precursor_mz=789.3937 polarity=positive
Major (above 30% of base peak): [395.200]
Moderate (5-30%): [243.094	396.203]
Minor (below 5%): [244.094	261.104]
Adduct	[2M+H]+
Formula	C21H23FN6O
Instrument	Bruker timsTOF Pro 2
Collision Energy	stepped 20/40/60 eV
Ccs	272.0
